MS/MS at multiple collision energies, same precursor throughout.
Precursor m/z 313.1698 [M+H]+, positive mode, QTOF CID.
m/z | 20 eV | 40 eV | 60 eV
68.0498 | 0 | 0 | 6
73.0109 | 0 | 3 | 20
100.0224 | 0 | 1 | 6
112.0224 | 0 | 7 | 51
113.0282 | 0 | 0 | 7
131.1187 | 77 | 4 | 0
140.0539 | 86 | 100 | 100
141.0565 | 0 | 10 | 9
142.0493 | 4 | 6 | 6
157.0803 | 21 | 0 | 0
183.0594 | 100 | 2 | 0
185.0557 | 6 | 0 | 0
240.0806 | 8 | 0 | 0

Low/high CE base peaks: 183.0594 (C8H11N2OS+) / 140.0539 (C7H10NS+).
formula: C14H24N4O2S
name: 2-({[1-(4-methyl-1,3-thiazol-2-yl)propyl]carbamoyl}amino)-N-(2-methylpropyl)acetamide
smiles: CCC(NC(=O)NCC(=O)NCC(C)C)c1nc(C)cs1
